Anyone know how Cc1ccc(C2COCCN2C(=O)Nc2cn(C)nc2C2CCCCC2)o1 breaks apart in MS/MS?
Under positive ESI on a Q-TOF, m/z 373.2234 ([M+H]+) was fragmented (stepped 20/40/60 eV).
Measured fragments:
strong (>30%): 206.130 [C11H16N3O+] 373.224 [C20H29N4O3+]
medium (5-30%): 83.086 [C6H11+] 124.051 [C5H6N3O+] 168.102 [C9H14NO2+]
weak (<5%): 86.061 [C4H8NO+]
